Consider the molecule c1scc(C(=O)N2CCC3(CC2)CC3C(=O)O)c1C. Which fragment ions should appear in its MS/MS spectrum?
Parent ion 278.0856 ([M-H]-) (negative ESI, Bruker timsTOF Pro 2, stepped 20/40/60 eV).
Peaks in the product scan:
278.0865[100.0];97.0107[41.7];
234.0944[40.3];80.0497[7.7];
142.0860[5.9];219.0697[4.1]
Collision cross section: 177.5
